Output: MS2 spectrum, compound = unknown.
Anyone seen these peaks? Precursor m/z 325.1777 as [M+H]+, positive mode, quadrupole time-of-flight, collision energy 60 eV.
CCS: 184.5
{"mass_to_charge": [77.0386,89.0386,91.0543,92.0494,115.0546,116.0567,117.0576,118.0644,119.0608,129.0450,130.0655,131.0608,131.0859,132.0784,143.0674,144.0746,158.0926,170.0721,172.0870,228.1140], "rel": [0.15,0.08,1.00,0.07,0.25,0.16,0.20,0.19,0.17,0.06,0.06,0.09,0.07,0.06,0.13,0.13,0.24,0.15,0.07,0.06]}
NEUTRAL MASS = 324.1699
PRECURSOR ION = C17H21N6O+
FRAGMENTS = 228.1140 C13H14N3O+, 170.0721 C10H8N3+, 91.0543 C7H7+, 77.0386 C6H5+
DIAGNOSTIC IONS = 91.0543 = benzyl/tropylium, 77.0386 = phenyl
FORMULA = C17H20N6O
RDBE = 11
GROUPS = amide; benzene ring; pyrazole
SMILES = Cc1nc(C(=O)Nc2ccn(C)n2)nn1-c1ccccc1C(C)C
